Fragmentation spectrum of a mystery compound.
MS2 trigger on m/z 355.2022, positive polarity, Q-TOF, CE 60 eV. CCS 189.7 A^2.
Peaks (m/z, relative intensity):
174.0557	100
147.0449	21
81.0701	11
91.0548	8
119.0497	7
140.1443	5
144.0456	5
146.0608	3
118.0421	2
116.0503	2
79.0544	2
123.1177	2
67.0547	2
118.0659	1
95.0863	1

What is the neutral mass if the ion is [M+H]+? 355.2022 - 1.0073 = 354.1949 Da.
Filtering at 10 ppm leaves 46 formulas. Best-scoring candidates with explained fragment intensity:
C21H26N2O3 +1.6 ppm, 100%
C11H24F2N8O3 +2.8 ppm, 73%
C16H27ClN6O +4.1 ppm, 97%
C15H27N6O2P +4.6 ppm, 100%
C14H23FN8O2 +6.0 ppm, 100%
Coverage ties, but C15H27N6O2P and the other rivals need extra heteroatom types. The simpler C21H26N2O3 is right (+1.6 ppm; RDBE 10).
Subformula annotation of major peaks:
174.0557 C10H8NO2+, loss of C11H19NO
147.0449 C9H7O2+, loss of C12H20N2O
146.0608 C9H8NO+, loss of C12H19NO2
144.0456 C9H6NO+, loss of C12H21NO2
140.1443 C9H18N+, loss of C12H9NO3
119.0497 C8H7O+, loss of C13H20N2O2
91.0548 C7H7+, loss of C14H20N2O3
81.0701 C6H9+, loss of C15H18N2O3
Answer: C21H26N2O3, Cc1ccc2c(c1)C(=O)N(CCC(=O)N1CCCC3CCCCC31)C2=O
